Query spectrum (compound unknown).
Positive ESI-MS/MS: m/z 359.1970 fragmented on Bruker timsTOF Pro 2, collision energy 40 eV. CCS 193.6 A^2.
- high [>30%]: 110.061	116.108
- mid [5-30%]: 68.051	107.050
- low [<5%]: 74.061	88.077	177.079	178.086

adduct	[M+H]+
neutral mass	358.1893
precursor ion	C20H27N2O4+
fragments	116.108 C6H14NO+, 110.061 C6H8NO+, 107.050 C7H7O+, 88.077 C4H10NO+, 68.051 C4H6N+
diagnostic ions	107.050 = hydroxybenzyl
formula	C20H26N2O4
rdbe	9
groups	amide, benzene ring
smiles	N1(C(=O)Cc2ccc(OCc3c(C)noc3C)cc2)CCOCCC1C
